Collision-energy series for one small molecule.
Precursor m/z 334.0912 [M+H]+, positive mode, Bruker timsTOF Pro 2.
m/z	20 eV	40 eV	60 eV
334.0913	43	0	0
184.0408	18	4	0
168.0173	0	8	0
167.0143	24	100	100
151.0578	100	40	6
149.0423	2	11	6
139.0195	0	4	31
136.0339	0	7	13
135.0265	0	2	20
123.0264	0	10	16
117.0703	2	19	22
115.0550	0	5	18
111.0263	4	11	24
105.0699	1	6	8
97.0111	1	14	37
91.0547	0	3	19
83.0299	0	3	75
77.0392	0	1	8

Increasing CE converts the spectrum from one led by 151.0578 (C9H11S+) to one led by 167.0143 (C8H4FO3+).
Peak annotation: 184.0408 C8H7FNO3+; 167.0143 C8H4FO3+; 151.0578 C9H11S+; 149.0423 C9H9S+; 139.0195 C7H4FO2+; 136.0339 C8H8S+; 135.0265 C8H7S+; 123.0264 C7H7S+. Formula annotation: C17H16FNO3S. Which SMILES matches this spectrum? CCC1c2ccsc2CCN1C(=O)c1ccc(C(=O)O)cc1F.
